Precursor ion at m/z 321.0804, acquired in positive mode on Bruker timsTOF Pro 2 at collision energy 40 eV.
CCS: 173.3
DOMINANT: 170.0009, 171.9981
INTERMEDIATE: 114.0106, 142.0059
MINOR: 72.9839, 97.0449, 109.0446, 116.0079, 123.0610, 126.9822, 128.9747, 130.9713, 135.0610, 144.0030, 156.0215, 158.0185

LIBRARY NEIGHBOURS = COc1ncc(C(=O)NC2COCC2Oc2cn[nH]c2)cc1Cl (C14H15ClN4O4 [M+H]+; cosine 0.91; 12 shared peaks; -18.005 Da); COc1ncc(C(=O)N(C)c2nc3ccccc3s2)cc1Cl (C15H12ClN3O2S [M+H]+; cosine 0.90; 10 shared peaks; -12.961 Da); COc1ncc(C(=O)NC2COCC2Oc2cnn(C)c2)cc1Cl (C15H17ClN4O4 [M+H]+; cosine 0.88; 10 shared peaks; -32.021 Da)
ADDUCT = [M+H]+
FORMULA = C16H14ClFN2O2
GROUPS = amide; methoxy; benzene ring; pyridine; aryl fluoride; aryl chloride
SMILES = COc1ncc(C(=O)N2CCC2c2cccc(F)c2)cc1Cl
